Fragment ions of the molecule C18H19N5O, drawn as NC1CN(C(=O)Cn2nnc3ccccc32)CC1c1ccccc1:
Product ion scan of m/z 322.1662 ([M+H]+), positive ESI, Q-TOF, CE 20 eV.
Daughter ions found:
146.097 100
203.119 49
294.161 44
132.081 12
186.092 11
322.167 11
175.124 11
158.097 9
277.135 9
129.071 6
144.082 6
132.045 5
113.071 5
122.061 5
117.070 5
161.108 4
Ion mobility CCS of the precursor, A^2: 180.4
